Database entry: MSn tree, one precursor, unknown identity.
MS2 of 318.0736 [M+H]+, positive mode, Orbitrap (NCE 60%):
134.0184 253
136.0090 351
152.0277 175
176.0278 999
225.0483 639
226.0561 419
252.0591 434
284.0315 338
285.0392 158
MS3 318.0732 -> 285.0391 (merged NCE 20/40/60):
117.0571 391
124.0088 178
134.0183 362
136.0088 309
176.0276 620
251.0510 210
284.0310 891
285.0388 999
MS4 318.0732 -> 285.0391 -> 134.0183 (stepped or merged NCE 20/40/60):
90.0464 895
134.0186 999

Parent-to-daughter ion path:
C15H16N3OS2+ -(CH5O)-> C14H11N3S2+ -(C6H5N3S)-> C8H6S+
formula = C15H15N3OS2
smiles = CSc1ccc(C(O)CNc2ncnc3ccsc23)cc1
